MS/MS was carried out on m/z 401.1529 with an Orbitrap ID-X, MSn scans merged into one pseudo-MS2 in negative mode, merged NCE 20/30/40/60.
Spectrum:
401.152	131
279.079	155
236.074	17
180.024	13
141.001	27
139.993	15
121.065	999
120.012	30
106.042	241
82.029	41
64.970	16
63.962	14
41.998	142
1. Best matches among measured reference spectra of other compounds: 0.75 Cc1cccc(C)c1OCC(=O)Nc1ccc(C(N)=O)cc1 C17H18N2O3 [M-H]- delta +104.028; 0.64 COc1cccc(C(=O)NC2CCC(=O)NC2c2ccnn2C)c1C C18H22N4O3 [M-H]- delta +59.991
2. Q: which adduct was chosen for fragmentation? [M-H]-
3. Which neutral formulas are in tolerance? C14H20F6N6O (-0.3 ppm), C21H26N2O4S (-2.9 ppm), C14H32ClN4O3PS (-4.8 ppm); 69 CHNOPSFCl formulas within 5 ppm
4. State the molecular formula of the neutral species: C21H26N2O4S
5. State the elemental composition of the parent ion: C21H25N2O4S-
6. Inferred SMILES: CCc1ccc(OCCCNS(=O)(=O)c2ccc(C3CNC(=O)C3)cc2)cc1
